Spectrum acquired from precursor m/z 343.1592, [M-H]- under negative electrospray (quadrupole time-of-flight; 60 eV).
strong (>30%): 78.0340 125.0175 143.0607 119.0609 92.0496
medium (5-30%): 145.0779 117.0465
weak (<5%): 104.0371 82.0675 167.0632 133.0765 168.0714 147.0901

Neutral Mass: 344.1671
Precursor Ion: C18H23N4OS-
Fragments: 145.0779 C9H9N2-; 143.0607 C9H7N2-; 125.0175 C5H5N2S-; 119.0609 C7H7N2-; 117.0465 C7H5N2-; 104.0371 C6H4N2-; 92.0496 C6H6N-; 78.0340 C5H4N-
Formula: C18H24N4OS
Rdbe: 9
Groups: urea, pyridine, pyrrolidine, thiazole
Smiles: Cc1nc(CC(C)C)c(NC(=O)N2CCCC2c2ccncc2)s1
